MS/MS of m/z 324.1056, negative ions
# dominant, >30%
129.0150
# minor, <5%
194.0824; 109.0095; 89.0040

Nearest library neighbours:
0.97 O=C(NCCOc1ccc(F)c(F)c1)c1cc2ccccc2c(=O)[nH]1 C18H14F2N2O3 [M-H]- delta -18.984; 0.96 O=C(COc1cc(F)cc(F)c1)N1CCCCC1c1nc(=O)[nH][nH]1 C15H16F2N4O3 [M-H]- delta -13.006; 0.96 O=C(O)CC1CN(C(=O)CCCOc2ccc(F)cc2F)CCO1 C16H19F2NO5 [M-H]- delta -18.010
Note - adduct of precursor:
[M-H]-
Which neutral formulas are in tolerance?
C7H19F3N5O4P (+0.6 ppm), C16H17F2NO4 (+1.0 ppm), C11H21ClFN5OS (-3.3 ppm); 50 CHNOPSFCl formulas within 10 ppm
Assigned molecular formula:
C16H17F2NO4
Composition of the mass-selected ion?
C16H16F2NO4-
Major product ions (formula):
109.0095 C6H2FO-
What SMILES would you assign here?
O=C(O)C1CC1C(=O)N1CCC(Oc2ccc(F)cc2F)CC1
Instrument:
Bruker timsTOF Pro 2
Which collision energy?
40 eV
Collision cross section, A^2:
175.3
